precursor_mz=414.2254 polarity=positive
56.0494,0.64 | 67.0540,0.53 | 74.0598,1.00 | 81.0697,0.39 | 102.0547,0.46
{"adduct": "[M+Na]+", "candidate_formulas": "C22H33NO5 (+0.8 ppm), C12H31F2N7O5 (+1.8 ppm), C15H30F5N5O (-2.2 ppm), C17H34ClN5O3 (+3.0 ppm); 17 CHNOPSFCl formulas within 5 ppm", "formula": "C22H33NO5", "fragments": "102.0547 C4H8NO2+, 81.0697 C6H9+, 74.0598 C3H8NO+, 67.0540 C5H7+, 56.0494 C3H6N+", "class": "Organoheterocyclic compounds / Naphthofurans", "np_class": "Terpenoids / Sesquiterpenoids / Drimane sesquiterpenoids", "name": "Purpuride", "smiles": "CC(=O)NC(C(=O)OC1CCC(C)(C)C2CCC3=C(COC3=O)C12C)C(C)C", "instrument": "Orbitrap ID-X", "collision_energy": "60% (normalized)"}
